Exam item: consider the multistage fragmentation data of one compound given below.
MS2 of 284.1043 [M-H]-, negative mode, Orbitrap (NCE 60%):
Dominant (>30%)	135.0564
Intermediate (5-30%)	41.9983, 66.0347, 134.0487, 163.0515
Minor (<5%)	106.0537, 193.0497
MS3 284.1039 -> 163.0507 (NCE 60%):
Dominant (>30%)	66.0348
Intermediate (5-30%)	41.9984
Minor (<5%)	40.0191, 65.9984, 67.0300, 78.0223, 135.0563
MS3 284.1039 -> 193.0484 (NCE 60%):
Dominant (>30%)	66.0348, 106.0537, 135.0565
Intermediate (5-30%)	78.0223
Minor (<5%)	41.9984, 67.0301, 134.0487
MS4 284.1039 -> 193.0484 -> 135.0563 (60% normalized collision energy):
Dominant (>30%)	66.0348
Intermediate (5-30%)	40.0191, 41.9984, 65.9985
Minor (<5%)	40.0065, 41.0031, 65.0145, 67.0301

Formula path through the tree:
C15H14N3O3- -(C7H7NO)-> C8H7N2O2-
C15H14N3O3- -(C7H7)-> C8H7N3O3- -(CNO2)-> C7H7N2O-
{"formula": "C15H15N3O3", "smiles": "O=C(NOCc1ccccc1)c1cnc(C2CC2)[nH]c1=O", "name": "N-(benzyloxy)-2-cyclopropyl-6-oxo-1,6-dihydropyrimidine-5-carboxamide"}
